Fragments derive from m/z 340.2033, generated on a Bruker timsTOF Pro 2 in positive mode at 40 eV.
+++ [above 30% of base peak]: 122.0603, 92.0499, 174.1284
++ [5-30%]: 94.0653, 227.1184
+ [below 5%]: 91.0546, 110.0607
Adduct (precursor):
[M+H]+
What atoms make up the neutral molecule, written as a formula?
C20H25N3O2
Assigned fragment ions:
174.1284 C12H16N+; 122.0603 C7H8NO+; 92.0499 C6H6N+
Which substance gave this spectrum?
2-{[(2-methoxypyridin-3-yl)methyl]amino}-2-phenyl-1-(piperidin-1-yl)ethan-1-one
Write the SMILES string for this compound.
COc1ncccc1CNC(C(=O)N1CCCCC1)c1ccccc1
